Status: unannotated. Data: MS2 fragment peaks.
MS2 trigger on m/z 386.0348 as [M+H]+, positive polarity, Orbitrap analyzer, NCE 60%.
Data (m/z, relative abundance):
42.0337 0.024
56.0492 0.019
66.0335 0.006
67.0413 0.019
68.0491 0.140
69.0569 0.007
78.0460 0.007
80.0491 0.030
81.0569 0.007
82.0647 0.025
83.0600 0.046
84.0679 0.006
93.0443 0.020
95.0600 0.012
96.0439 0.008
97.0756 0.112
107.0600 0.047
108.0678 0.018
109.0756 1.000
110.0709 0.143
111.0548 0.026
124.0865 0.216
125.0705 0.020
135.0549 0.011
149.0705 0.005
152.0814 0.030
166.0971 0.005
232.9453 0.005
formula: C14H16IN3O2
smiles: Cc1nn(C)cc1CNC(=O)COc1ccc(I)cc1
